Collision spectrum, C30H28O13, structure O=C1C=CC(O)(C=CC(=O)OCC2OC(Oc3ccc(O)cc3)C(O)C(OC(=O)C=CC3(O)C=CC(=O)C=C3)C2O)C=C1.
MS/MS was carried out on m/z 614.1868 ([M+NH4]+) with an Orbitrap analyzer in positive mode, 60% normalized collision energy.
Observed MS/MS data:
53.038 37 C4H5+ / 68.997 62 C3HO2+ / 79.054 145 C6H7+ / 91.054 270 C7H7+ / 95.049 110 C6H7O+ / 97.028 157 C5H5O2+ / 107.049 999 C7H7O+ / 111.044 28 C6H7O2+ / 119.049 307 C8H7O+ / 135.044 449 C8H7O2+ / 147.044 74 C9H7O2+ / 163.039 381 C9H7O3+
